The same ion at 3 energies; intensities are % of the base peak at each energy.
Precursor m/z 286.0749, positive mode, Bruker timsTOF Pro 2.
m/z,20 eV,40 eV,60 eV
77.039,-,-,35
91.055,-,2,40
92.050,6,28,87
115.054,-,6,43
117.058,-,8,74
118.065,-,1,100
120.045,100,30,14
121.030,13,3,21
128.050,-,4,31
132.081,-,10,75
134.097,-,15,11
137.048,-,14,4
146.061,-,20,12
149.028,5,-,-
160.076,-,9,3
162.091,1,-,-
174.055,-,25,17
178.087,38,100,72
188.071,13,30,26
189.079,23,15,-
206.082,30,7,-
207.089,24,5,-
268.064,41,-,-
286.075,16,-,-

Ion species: [M+H]+. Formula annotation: C12H15NO5S. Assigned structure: CC(C)(C(=O)Nc1cccc(C(=O)O)c1)S(C)(=O)=O.
